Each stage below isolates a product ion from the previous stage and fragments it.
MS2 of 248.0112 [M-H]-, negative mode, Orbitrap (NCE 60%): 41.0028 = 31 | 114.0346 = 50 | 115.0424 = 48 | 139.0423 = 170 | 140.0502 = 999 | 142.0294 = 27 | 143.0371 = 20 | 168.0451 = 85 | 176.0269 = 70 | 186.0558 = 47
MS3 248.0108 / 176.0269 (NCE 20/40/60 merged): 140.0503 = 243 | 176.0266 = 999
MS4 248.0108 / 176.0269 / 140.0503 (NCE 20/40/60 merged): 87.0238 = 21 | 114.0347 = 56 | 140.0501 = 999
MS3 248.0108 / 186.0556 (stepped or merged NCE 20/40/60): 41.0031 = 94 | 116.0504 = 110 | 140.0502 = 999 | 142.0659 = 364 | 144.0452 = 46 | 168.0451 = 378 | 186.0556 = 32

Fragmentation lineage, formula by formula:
C12H7ClNO3-, minus C2O3 gives C10H7ClN-, minus ClH gives C10H6N-
formula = C12H8ClNO3
smiles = O=C(O)c1ccc(=O)n(-c2cccc(Cl)c2)c1
